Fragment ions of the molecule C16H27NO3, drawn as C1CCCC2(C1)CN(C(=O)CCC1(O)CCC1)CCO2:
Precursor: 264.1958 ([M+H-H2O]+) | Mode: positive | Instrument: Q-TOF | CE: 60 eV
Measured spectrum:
65.038:11 67.054:75 70.029:8 74.060:13 77.039:53 79.054:94 81.070:60 91.055:16 93.070:33 95.086:100 111.103:3 156.138:6
